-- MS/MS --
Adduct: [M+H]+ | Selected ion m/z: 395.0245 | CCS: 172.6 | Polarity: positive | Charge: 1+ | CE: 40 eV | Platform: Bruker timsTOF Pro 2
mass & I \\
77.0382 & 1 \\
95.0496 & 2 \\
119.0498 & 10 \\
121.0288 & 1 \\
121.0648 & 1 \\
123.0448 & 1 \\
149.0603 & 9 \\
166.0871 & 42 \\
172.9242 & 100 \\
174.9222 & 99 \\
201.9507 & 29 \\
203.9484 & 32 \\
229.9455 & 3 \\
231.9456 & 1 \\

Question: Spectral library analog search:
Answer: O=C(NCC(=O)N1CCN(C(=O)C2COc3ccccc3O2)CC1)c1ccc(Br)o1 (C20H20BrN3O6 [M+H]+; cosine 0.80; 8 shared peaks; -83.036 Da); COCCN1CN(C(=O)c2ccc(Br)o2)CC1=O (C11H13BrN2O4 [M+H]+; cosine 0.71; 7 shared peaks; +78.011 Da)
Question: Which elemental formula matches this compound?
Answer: C16H15BrN2O5
Question: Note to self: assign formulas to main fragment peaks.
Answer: 229.9455 C7H5BrNO3+; 201.9507 C6H5BrNO2+; 172.9242 C5H2BrO2+; 166.0871 C9H12NO2+; 149.0603 C9H9O2+; 119.0498 C8H7O+
Question: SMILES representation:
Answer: O=C(CNC(=O)c1ccc(Br)o1)NCC1COc2ccccc2O1
